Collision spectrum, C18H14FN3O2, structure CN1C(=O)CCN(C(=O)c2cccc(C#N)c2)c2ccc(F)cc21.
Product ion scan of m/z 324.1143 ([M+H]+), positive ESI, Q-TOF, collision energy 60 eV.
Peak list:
74.0151 : 3
75.0235 : 9 [C6H3+]
76.0181 : 3
102.0342 : 100 [C7H4N+]
110.0404 : 3 [C6H5FN+]
130.0290 : 16 [C8H4NO+]
130.0404 : 11
151.0674 : 9 [C8H8FN2+]
177.0820 : 2 [C10H10FN2+]
